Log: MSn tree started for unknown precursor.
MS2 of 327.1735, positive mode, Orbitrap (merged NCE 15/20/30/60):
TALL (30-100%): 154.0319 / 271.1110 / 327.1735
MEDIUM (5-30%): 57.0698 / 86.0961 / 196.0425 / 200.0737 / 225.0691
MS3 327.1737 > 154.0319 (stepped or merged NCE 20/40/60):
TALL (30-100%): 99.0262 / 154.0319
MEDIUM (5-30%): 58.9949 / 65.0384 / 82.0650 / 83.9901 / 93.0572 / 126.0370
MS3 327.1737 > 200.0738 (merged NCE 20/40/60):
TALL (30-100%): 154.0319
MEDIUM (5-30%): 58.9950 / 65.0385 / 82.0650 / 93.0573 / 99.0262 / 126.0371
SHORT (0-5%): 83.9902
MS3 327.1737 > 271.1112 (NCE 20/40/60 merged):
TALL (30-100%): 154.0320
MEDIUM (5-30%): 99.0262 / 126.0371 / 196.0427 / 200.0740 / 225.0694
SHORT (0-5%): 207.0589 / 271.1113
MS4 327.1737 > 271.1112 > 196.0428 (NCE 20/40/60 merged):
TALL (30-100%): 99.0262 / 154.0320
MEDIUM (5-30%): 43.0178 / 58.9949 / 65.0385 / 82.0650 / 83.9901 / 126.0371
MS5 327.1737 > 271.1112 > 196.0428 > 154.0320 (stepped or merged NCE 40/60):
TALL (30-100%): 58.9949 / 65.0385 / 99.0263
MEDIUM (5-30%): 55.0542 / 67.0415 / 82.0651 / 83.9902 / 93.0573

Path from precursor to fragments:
C16H27N2O3S+ -(C9H19NO2)-> C7H8NOS+
C16H27N2O3S+ -(C7H13NO)-> C9H14NO2S+
C16H27N2O3S+ -(C4H8)-> C12H19N2O3S+ -(C3H9NO)-> C9H10NO2S+ -(C2H2O)-> C7H8NOS+
Ionization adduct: [M+H]+. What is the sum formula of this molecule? C16H26N2O3S. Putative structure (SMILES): CCOC(=O)c1cc(CC)sc1NC(=O)CCNC(C)(C)C.
